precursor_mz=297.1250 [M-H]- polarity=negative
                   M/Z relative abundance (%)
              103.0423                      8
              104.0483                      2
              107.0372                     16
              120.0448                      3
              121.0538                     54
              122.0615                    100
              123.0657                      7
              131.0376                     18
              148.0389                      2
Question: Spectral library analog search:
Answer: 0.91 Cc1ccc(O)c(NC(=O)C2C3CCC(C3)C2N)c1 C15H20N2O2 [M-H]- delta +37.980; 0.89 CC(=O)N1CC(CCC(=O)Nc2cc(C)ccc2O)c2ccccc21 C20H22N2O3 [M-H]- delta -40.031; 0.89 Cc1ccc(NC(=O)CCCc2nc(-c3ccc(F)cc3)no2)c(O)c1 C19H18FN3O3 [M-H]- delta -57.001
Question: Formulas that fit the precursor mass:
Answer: C17H18N2O3 (+1.8 ppm), C9H23ClN6OS (-6.6 ppm), C12H24FO5P (-7.6 ppm), C14H22N2O3S (-9.5 ppm); 34 CHNOPSFCl formulas within 10 ppm
Question: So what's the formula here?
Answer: C17H18N2O3
Question: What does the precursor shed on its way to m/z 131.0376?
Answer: C9H12NO2
Question: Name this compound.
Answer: 2-(4-acetamidophenyl)-N-(2-hydroxy-4-methylphenyl)acetamide
Question: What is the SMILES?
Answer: CC(=O)Nc1ccc(CC(=O)Nc2ccc(C)cc2O)cc1
Question: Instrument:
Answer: Bruker timsTOF Pro 2
Question: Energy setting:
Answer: 60 eV
Question: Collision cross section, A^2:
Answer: 178.4
